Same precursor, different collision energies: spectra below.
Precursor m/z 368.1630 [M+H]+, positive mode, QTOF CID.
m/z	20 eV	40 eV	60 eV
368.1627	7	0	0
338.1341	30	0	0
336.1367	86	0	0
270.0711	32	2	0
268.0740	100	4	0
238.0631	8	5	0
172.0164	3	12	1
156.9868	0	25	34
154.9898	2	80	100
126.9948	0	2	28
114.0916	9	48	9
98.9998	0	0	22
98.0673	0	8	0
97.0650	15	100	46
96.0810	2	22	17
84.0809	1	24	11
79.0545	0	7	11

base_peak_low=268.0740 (C13H15ClNO3+); base_peak_high=154.9898 (C7H4ClO2+)
FRAGMENTS: 336.1367 C18H23ClNO3+, 268.0740 C13H15ClNO3+, 172.0164 C7H7ClNO2+, 154.9898 C7H4ClO2+, 126.9948 C6H4ClO+, 114.0916 C6H12NO+, 98.9998 C5H4Cl+, 97.0650 C6H9O+
FORMULA: C19H26ClNO4
SMILES: COC1(CNC(=O)c2cc(Cl)ccc2OC2CCCC2)CCOCC1
